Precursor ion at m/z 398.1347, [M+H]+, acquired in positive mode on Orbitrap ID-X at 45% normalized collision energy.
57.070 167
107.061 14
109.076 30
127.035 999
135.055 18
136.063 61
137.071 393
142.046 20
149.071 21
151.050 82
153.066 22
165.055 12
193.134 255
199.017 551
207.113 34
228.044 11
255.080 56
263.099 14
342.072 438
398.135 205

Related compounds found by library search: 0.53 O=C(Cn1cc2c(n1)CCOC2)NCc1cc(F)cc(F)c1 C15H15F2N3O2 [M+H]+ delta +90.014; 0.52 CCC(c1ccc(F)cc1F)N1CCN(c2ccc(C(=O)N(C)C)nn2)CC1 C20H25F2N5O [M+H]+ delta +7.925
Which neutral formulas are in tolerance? C20H19N3O6 (+0.1 ppm), C18H21F2N3O3S (+0.6 ppm), C17H26ClF2NO3S (-4.0 ppm), C11H18F3N9O2S (+4.5 ppm); 69 CHNOPSFCl formulas within 5 ppm
Provide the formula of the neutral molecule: C18H21F2N3O3S
Annotate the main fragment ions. 342.072 C14H14F2N3O3S+, 199.017 C7H7N2O3S+, 127.035 C7H5F2+
Structure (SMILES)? C(C(C)C)N1CCn2cc(S(=O)(=O)NCc3ccc(F)cc3F)cc2C1=O
